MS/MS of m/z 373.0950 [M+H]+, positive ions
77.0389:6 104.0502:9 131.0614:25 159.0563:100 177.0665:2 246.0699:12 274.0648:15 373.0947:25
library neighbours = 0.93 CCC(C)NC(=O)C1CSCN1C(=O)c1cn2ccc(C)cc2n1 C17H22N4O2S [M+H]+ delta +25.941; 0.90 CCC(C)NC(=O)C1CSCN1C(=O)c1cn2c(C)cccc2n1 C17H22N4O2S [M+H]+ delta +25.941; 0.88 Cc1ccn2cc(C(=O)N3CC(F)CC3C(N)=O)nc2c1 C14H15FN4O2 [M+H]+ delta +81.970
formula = C15H15F3N4O2S
precursor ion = C15H16F3N4O2S+
smiles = Cc1ccn2cc(C(=O)N3CSCC3C(=O)NCC(F)(F)F)nc2c1
instrument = Bruker timsTOF Pro 2
collision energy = stepped 20/40/60 eV
ccs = 179.7
